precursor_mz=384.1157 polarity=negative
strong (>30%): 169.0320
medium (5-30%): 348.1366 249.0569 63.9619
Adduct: [M+Cl]-
Neutral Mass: 349.1460
Formula: C17H23N3O3S
Smiles: Cc1ccc(C)c(S(=O)(=O)Nc2cnn(CC3CCOCC3)c2)c1
Instrument: Orbitrap ID-X
Collision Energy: NCE 60
